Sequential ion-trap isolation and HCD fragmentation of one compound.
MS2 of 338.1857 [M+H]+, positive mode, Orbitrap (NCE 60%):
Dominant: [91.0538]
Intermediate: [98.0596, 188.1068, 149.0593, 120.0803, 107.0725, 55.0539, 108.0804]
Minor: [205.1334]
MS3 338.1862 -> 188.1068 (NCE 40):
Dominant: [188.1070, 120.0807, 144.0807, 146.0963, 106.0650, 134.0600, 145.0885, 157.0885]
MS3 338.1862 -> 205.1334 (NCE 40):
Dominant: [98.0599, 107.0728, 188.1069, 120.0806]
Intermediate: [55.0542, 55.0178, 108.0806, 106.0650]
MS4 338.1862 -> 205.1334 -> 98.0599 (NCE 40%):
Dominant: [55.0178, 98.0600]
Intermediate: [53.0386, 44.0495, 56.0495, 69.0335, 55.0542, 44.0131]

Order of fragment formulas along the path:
C20H24N3O2+ -(C8H10N2O)-> C12H14NO+
C20H24N3O2+ -(C8H7NO)-> C12H17N2O+ -(C7H9N)-> C5H8NO+
Q: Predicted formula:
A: C20H23N3O2
Q: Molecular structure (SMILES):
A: Cc1ccc(N2CC(CNC(=O)NCc3ccccc3)CC2=O)cc1
